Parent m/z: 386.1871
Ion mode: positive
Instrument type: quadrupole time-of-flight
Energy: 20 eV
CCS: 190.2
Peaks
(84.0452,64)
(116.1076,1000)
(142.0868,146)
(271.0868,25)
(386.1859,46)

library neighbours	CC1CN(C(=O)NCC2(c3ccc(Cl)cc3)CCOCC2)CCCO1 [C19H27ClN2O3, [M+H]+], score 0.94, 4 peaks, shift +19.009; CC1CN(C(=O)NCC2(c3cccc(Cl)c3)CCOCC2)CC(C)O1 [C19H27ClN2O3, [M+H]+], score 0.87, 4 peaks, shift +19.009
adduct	[M+H]+
candidate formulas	C13H28FN5O5S (+0.8 ppm), C16H27N5O4S (+3.8 ppm), C19H24ClN7 (+4.3 ppm), C11H28ClN9O2S (+6.0 ppm); 75 CHNOPSFCl formulas within 10 ppm
formula	C16H27N5O4S
fragments	142.0868 C7H12NO2+; 116.1076 C6H14NO+; 84.0452 C4H6NO+
groups	sulfonamide; urea; piperidine; pyrazole
smiles	CC1COCCCN1C(=O)NC1CCN(S(=O)(=O)c2cnn(C)c2)CC1
name	3-methyl-N-{1-[(1-methyl-1H-pyrazol-4-yl)sulfonyl]piperidin-4-yl}-1,4-oxazepane-4-carboxamide
